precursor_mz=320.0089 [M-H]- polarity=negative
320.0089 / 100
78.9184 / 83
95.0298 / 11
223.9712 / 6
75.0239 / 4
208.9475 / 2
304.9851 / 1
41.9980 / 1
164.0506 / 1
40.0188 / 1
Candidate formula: C15H13BrFNO
Which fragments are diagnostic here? 78.9184 = bromide
Proposed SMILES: CC(NC(=O)c1ccc(F)cc1)c1ccc(Br)cc1
Instrument: Orbitrap ID-X, MSn scans merged into one pseudo-MS2
Collision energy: NCE 20/40/45/60 merged
